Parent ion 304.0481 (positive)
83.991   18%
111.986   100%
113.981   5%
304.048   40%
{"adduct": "[M+H]+", "neutral_mass": "303.0402", "formula": "C10H8F3N5OS", "name": "4-[3-(trifluoromethyl)-5H,6H,7H,8H-[1,2,4]triazolo[4,3-a]pyrazine-7-carbonyl]-1,3-thiazole", "smiles": "O=C(c1cscn1)N1CCn2c(nnc2C(F)(F)F)C1", "instrument": "Bruker timsTOF Pro 2", "collision_energy": "20/40/60 eV combined", "ccs": "160.0"}
